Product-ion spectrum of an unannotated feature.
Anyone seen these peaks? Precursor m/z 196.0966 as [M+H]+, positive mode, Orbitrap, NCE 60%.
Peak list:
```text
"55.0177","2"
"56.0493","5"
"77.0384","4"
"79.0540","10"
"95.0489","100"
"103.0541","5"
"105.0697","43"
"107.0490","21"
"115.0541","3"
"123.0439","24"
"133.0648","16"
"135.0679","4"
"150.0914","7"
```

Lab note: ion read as [M+H]+, so M = 196.0966 - 1.0073 = 195.0893 Da.
At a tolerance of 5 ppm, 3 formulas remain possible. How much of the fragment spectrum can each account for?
C8H15F2NS 0.0 ppm, 2%
C10H13NO3 -1.1 ppm, 99%
C5H14ClN5O +3.3 ppm, 4%
Note: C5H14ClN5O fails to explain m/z 95.0489, but C10H13NO3 accounts for it as C6H7O+.
Result: C10H13NO3 explains the most MS/MS signal at -1.1 ppm, RDBE 5.
Product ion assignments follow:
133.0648 C9H9O+, loss of CH5NO2
107.0490 C7H7O+, loss of C3H7NO2; hydroxybenzyl
105.0697 C8H9+, loss of C2H5NO3
95.0489 C6H7O+, loss of C4H7NO2
79.0540 C6H7+, loss of C4H7NO3
Verdict: Metyrosine, formula C10H13NO3, SMILES CC(N)(Cc1ccc(O)cc1)C(=O)O.
Predicted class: Phenylpropanoic acids
